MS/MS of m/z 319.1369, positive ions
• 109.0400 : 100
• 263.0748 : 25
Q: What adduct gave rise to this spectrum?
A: [M+H]+
Q: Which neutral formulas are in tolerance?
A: C18H20ClFN2 (-0.9 ppm), C16H16F2N4O (+1.3 ppm), C12H21F3O6 (+1.9 ppm), C14H21F2N2O2P (-3.9 ppm); 48 CHNOPSFCl formulas within 10 ppm
Q: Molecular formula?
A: C16H16F2N4O
Q: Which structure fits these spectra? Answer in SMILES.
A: Cc1cc(-c2nc(-c3ccc(F)c(F)c3)no2)nn1C(C)(C)C
Q: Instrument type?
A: Bruker timsTOF Pro 2
Q: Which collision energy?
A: stepped 20/40/60 eV
Q: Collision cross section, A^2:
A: 177.1
